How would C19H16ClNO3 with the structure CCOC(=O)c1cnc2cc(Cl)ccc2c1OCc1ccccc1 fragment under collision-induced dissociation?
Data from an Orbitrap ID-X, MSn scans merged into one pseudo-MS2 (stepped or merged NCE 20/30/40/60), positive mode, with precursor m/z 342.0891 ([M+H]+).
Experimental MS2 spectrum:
41.0386 2
51.0229 4
63.0228 4
65.0384 38
91.0540 100
296.0473 5
314.0577 43
342.0886 22
